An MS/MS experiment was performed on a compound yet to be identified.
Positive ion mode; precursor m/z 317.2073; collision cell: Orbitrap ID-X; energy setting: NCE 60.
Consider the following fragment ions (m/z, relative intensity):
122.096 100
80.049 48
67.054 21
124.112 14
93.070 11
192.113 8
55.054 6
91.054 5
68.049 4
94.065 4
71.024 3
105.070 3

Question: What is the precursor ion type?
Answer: [M+H]+
Question: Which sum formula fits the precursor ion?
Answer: C16H25N6O+
Question: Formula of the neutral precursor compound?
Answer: C16H24N6O
Question: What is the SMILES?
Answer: CC(C)(C)c1cn(C2CC3CCC(C2)N3Cc2nnco2)nn1
